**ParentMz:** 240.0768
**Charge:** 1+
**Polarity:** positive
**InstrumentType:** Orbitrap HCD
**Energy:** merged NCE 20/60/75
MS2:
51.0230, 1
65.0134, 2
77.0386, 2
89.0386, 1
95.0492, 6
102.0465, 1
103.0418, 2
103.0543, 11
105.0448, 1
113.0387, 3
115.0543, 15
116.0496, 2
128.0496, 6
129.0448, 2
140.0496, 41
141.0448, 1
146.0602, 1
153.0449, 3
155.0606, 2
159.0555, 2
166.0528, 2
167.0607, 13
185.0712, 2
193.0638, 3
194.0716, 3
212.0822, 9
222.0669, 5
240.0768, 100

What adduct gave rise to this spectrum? [M+H]+. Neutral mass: 239.0695. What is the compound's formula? C13H9N3O2. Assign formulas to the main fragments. 222.0669 C13H8N3O+, 212.0822 C12H10N3O+. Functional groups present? carboxylic acid; benzene ring; pyrazole; pyrimidine. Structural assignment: O=C(O)c1cnn2c(-c3ccccc3)ccnc12.
